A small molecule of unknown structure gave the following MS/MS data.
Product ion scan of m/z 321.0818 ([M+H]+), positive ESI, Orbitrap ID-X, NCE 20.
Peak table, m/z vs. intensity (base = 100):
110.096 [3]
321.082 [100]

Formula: C16H17ClN2OS. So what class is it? Benzothiophenes / 1-benzothiophenes. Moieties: amide; tertiary amine; benzene ring; piperidine; thiophene; aryl chloride. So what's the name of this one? Encenicline. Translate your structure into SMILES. O=C(NC1CN2CCC1CC2)c1cc2cccc(Cl)c2s1.
